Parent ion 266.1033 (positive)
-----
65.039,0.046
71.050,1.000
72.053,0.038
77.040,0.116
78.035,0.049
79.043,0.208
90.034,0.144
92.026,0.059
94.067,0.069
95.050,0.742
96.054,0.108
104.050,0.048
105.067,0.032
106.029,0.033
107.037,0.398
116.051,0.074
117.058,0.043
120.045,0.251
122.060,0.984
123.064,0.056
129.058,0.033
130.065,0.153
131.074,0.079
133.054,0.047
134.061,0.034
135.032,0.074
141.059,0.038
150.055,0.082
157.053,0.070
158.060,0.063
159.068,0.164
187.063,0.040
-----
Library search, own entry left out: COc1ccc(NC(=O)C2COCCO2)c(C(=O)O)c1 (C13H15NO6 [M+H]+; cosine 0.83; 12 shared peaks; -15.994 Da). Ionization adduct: [M+H]+. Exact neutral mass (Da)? 265.0950. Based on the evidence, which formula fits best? C13H15NO5. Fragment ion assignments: 122.060 C7H8NO+, 120.045 C7H6NO+, 107.037 C6H5NO+, 95.050 C6H7O+, 71.050 C4H7O+. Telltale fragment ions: 77.040 = phenyl. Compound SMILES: O=C(O)c1cc(OC)ccc1NC(=O)C1CCCO1. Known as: 5-methoxy-2-[(2S)-oxolane-2-amido]benzoic acid. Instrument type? Bruker timsTOF Pro 2. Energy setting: 60 eV. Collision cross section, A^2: 156.8.
